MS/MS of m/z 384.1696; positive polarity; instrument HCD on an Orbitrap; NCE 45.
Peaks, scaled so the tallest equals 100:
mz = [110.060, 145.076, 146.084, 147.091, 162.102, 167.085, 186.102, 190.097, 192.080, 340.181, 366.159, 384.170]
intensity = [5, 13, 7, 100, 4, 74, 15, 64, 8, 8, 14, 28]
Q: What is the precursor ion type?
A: [M+H]+
Q: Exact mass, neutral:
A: 383.1634
Q: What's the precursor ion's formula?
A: C24H22N3O2+
Q: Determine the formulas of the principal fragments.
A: 190.097 C10H12N3O+, 167.085 C13H11+, 147.091 C9H11N2+
Q: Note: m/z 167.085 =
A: C13H11+
Q: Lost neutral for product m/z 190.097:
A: C14H10O
Q: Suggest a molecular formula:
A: C24H21N3O2
Q: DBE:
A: 16
Q: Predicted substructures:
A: amide; benzene ring; pyridine; pyrimidine
Q: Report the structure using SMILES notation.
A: Cc1nc2cccc(C)n2c(=O)c1NC(=O)Cc1ccc(-c2ccccc2)cc1
